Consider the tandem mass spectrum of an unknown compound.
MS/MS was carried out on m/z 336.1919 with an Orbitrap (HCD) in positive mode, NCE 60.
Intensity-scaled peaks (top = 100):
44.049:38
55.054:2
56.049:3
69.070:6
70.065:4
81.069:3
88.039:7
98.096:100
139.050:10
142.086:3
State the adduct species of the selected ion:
[M+H]+
Determine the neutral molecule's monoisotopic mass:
335.1845
Precursor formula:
C17H26N3O4+
Annotate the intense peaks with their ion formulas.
139.050 C6H7N2O2+; 98.096 C6H12N+; 88.039 C3H6NO2+; 69.070 C5H9+; 44.049 C2H6N+
Neutral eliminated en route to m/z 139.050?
C11H19NO2
Which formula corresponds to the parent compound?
C17H25N3O4
Unsaturation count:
7
Top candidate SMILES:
CC(C)(C)OC(=O)N1CCCC(COc2cc(C(N)=O)ccn2)C1
